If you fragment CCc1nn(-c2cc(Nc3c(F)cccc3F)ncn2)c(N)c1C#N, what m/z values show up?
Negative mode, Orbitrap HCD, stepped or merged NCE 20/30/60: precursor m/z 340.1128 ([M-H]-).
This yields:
{65.014: 33, 145.052: 81, 174.047: 44, 184.031: 35 C10H3FN3-, 201.058: 28, 293.096: 33 C15H10FN6-, 320.106: 83 C16H11FN7-, 340.112: 100 C16H12F2N7-}
